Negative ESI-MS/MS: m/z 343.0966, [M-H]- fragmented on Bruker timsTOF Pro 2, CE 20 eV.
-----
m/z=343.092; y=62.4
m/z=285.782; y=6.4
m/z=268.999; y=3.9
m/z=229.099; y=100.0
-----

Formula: C17H17ClN4O2
Precursor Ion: C17H16ClN4O2-
Fragments: 229.099 C13H13N2O2-
Rdbe: 11
Smiles: O=C(NCc1cccc(NC(=O)C2CCC2)c1)c1ncncc1Cl
